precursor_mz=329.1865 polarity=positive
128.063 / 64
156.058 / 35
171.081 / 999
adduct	[M+H]+
candidate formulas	C10H26FN6O3P (+1.3 ppm), C19H24N2O3 (+1.6 ppm), C19H27ClF2 (+7.0 ppm), C16H28N2O3S (-8.7 ppm), C12H29N2O6P (+8.8 ppm); 37 CHNOPSFCl formulas within 10 ppm
formula	C19H24N2O3
smiles	COCC1(C(N)=O)CCCN1Cc1ccc2cc(OC)ccc2c1
instrument	Bruker timsTOF Pro 2
collision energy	40 eV
ccs	181.7
